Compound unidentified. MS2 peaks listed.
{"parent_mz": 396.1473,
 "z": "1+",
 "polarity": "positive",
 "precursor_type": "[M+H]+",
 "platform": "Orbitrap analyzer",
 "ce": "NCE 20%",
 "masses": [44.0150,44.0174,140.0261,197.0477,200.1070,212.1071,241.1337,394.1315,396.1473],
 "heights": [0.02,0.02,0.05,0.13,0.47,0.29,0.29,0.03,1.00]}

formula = C22H22ClN3O2
name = N-(2-CHLOROPHENYL)-2-{5,8-DIMETHYL-10-OXO-1H,2H,3H,4H,5H,10H-BENZO[B]1,6-NAPHTHYRIDIN-2-YL}ACETAMIDE
smiles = Cc1ccc2c(c1)c(=O)c1c(n2C)CCN(CC(=O)Nc2ccccc2Cl)C1
